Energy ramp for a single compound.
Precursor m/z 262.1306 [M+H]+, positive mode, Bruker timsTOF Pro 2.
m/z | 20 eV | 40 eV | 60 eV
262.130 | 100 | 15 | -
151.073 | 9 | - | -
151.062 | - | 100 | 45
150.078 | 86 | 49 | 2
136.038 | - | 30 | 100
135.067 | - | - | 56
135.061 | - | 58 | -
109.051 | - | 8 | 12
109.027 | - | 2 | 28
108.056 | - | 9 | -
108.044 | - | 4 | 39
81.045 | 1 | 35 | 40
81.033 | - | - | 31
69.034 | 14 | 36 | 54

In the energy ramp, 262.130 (C12H16N5O2+) starts as the base peak and 136.038 (C7H6NO2+) ends as it.
Fragments: 150.078 C6H8N5+, 136.038 C7H6NO2+, 135.067 C6H7N4+, 108.044 C6H6NO+, 81.045 C4H5N2+, 69.034 C4H5O+
Formula: C12H15N5O2
Smiles: CNc1cnc(-c2noc(CC3CCOC3)n2)cn1
